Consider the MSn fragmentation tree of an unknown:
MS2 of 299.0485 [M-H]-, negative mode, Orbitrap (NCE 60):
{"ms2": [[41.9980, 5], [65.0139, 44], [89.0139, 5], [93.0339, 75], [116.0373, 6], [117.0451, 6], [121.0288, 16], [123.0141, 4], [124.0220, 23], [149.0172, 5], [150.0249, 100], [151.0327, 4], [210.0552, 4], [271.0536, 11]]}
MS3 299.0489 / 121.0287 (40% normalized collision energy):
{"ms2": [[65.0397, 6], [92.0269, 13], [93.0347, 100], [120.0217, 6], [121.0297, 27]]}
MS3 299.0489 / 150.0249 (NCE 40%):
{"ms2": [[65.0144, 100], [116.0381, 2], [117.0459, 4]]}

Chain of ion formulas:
C15H11N2O3S-, minus C8H6N2OS gives C7H5O2-
C15H11N2O3S-, minus C8H5O3 gives C7H6N2S-
Formula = C15H12N2O3S
Smiles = Cc1sc(NC(=O)c2ccc3c(c2)OCO3)c(C#N)c1C
Name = N-(3-cyano-4,5-dimethylthiophen-2-yl)-1,3-benzodioxole-5-carboxamide
